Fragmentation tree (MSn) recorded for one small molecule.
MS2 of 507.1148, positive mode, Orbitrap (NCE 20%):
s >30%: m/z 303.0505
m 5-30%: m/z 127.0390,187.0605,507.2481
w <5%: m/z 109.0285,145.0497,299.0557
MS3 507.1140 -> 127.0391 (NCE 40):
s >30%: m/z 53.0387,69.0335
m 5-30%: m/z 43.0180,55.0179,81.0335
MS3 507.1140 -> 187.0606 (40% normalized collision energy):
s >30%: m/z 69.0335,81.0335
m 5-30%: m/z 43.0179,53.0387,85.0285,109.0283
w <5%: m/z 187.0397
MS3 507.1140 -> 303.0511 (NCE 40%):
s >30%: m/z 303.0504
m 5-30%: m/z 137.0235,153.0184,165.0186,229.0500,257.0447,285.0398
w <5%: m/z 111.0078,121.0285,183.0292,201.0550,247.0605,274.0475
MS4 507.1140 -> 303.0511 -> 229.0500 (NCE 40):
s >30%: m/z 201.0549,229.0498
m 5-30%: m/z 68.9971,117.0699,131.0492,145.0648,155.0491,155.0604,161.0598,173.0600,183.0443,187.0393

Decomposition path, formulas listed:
C23H23O13+ -(C17H16O10)-> C6H7O3+
C23H23O13+ -(C15H12O8)-> C8H11O5+
C23H23O13+ -(C8H12O6)-> C15H11O7+
Adduct: [M+H]+
Formula: C23H22O13
Np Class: Shikimates and Phenylpropanoids > Flavonoids > Flavonols
Smiles: CC(=O)OCC1OC(Oc2c(-c3ccc(O)c(O)c3)oc3cc(O)cc(O)c3c2=O)C(O)C(O)C1O
